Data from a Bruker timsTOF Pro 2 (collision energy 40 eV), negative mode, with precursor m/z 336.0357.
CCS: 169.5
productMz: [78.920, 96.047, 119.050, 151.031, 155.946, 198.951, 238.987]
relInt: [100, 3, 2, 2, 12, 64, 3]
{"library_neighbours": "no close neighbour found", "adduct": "[M-H]-", "formula": "C14H16BrN3O2", "fragments": "198.951 C6H4BrN2O-; 155.946 C5H3BrN-; 78.920 Br-", "diagnostic_ions": "78.920 = bromide", "smiles": "Cc1noc(C)c1C(C)(C)NC(=O)c1cncc(Br)c1", "name": "5-bromo-N-[2-(3,5-dimethyl-1,2-oxazol-4-yl)propan-2-yl]pyridine-3-carboxamide"}
